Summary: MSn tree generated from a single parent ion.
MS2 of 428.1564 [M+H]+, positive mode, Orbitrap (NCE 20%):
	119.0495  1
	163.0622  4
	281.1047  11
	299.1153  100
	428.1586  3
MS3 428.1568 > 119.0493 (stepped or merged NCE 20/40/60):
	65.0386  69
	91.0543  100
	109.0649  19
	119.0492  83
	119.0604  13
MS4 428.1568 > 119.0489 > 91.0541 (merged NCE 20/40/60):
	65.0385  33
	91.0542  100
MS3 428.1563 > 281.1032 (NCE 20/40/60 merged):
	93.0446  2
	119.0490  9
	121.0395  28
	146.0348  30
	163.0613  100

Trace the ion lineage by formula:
C20H22N5O6+ -(C12H15N5O5)-> C8H7O+ -(CO)-> C7H7+
C20H22N5O6+ -(C5H9NO4)-> C15H13N4O2+
1. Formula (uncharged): C20H21N5O6
2. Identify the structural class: Amino acids, peptides, and analogues
3. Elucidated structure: Nc1nc(=O)c2c(CCc3ccc(C(=O)NC(CCC(=O)O)C(=O)O)cc3)c[nH]c2[nH]1
